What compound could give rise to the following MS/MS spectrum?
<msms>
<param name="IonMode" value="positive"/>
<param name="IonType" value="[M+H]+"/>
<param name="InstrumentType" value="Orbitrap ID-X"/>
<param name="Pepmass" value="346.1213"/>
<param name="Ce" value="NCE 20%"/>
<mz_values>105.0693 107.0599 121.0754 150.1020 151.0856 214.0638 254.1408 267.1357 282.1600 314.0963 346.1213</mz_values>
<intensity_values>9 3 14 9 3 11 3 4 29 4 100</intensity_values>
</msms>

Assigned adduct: [M+H]+. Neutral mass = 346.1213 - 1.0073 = 345.1140 Da.
Exam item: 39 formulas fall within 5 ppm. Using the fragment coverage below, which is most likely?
C11H20N7O2PS +1.0 ppm, 60%
C14H17F2N3O5 +1.1 ppm, 60%
C17H19N3O3S -2.0 ppm, 100%
Note: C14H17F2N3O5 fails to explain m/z 282.1600, but C17H19N3O3S accounts for it as C17H20N3O+.
Result: C17H19N3O3S explains the most MS/MS signal at -2.0 ppm, RDBE 10.
Main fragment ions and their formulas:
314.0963 C16H16N3O2S+, loss of CH4O
282.1600 C17H20N3O+, loss of sulfur dioxide (O2S)
267.1357 C16H17N3O+, loss of CH3O2S
214.0638 C8H12N3O2S+, loss of C9H8O
150.1020 C8H12N3+, loss of C9H8O3S
121.0754 C7H9N2+, loss of C10H11NO3S
105.0693 C8H9+, loss of C9H11N3O3S
Substructure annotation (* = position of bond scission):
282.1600 *N(C)c1ccc(NC(=O)C(C)c2ccccc2)cc1N(*)C
214.0638 *Nc1ccc2c(c1)N(C)S(=O)(=O)N2C
105.0693 *C(C)c1ccccc1
These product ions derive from O=C(Nc1ccc2c(c1)N(C)S(=O)(=O)N2C)C(C)c1ccccc1, molecular formula C17H19N3O3S.
